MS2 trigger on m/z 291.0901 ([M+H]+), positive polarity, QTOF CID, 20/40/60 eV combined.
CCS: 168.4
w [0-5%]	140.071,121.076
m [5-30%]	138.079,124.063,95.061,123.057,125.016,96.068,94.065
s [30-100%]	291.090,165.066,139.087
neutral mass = 290.0822
precursor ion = C15H16ClN2O2+
fragments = 165.066 C8H9N2O2+, 139.087 C7H11N2O+, 138.079 C7H10N2O+, 124.063 C6H8N2O+, 95.061 C5H7N2+
diagnostic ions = 125.016 = chlorobenzyl
formula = C15H15ClN2O2
rdbe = 9
groups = amide, benzene ring, pyridine, aryl chloride
smiles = Cc1cc(=O)n(C)cc1NC(=O)Cc1cccc(Cl)c1
